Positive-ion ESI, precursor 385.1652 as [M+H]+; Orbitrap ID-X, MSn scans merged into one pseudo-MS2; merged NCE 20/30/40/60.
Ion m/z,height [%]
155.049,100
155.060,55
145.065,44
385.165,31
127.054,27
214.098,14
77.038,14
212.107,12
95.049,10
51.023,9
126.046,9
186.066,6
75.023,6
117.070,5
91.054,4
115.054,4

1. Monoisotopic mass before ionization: 384.1586
2. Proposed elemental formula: C23H20N4O2
3. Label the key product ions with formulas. 214.098 C12H12N3O+; 212.107 C14H14NO+; 186.066 C10H8N3O+; 155.049 C11H7O+; 127.054 C10H7+; 126.046 C10H6+; 77.038 C6H5+
4. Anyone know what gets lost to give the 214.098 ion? C11H9NO
5. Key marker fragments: 77.038 = phenyl
6. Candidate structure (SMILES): O=C(NCCCn1nc(-c2ccncc2)ccc1=O)c1ccc2ccccc2c1
